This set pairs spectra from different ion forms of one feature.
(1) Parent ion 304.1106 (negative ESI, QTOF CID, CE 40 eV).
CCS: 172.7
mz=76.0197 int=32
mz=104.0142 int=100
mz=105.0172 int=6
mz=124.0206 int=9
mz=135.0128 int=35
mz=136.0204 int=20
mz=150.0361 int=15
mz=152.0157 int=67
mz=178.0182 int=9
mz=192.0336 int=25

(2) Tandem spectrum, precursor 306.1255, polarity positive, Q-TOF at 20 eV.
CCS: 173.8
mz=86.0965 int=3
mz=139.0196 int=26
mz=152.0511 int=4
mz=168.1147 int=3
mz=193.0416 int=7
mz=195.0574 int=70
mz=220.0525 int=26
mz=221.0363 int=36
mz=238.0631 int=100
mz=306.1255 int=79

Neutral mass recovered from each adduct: 305.1179 from 304.1106 as [M-H]-, 305.1182 from 306.1255 as [M+H]+.
formula: C15H16FN3O3
fragments: from the [M-H]- precursor, 192.0336 C9H5FN2O2-, 178.0182 C8H3FN2O2-
smiles: O=C(Cc1noc(-c2ccc(O)cc2F)n1)NC1CCCC1
name: N-cyclopentyl-2-[5-(2-fluoro-4-hydroxyphenyl)-1,2,4-oxadiazol-3-yl]acetamide
